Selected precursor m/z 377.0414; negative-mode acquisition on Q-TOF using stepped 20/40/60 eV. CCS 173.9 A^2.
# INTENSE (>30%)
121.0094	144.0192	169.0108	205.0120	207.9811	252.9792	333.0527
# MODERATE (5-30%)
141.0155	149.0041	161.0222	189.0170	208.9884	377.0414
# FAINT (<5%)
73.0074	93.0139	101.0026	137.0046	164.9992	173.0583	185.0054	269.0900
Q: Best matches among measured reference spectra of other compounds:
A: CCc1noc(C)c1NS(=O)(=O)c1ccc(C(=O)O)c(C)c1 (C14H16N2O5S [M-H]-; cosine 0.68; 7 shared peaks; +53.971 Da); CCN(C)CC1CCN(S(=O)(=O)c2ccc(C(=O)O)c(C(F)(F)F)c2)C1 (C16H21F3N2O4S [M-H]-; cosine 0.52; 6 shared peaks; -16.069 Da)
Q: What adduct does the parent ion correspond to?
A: [M-H]-
Q: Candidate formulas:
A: C11H17ClF6O3S (-1.2 ppm), C10H18ClF2N4O3PS (-1.9 ppm), C14H13F3N2O5S (-2.8 ppm), C20H11F5S (-3.9 ppm); 190 CHNOPSFCl formulas within 10 ppm
Q: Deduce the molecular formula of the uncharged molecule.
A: C14H13F3N2O5S
Q: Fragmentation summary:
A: 333.0527 C13H12F3N2O3S-; 252.9792 C8H4F3O4S-; 207.9811 C7H3F3O2S-; 189.0170 C8H4F3O2-; 169.0108 C8H3F2O2-; 161.0222 C7H4F3O-; 144.0192 C7H3F3-; 141.0155 C7H3F2O-
Q: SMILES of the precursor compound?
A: CCc1onc(C)c1NS(=O)(=O)c1ccc(C(=O)O)c(C(F)(F)F)c1
Q: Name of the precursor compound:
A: 4-[(5-ethyl-3-methyl-1,2-oxazol-4-yl)sulfamoyl]-2-(trifluoromethyl)benzoic acid
